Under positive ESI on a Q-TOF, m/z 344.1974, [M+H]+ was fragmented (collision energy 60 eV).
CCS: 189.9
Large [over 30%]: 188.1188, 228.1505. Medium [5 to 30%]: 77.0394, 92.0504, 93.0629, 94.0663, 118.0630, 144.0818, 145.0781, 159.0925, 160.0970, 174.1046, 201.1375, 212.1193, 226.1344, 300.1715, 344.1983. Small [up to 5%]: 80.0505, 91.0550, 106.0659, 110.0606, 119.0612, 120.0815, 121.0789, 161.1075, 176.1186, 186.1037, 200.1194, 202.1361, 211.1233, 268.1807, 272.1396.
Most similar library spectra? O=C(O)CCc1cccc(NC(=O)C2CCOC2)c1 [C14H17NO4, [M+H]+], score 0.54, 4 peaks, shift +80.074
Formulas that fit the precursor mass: C19H25N3O3 (+1.5 ppm), C12H30FN5OS2 (+7.4 ppm), C16H29N3O3S (-8.3 ppm); 39 CHNOPSFCl formulas within 10 ppm
Molecular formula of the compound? C19H25N3O3
Annotate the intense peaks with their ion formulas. 228.1505 C14H18N3+, 226.1344 C14H16N3+, 188.1188 C11H14N3+, 159.0925 C10H11N2+, 94.0663 C6H8N+
Structure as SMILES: C1CC(C2CN(c3cc(C4CC4)nc(C4CC4)n3)CC2C(=O)O)CO1
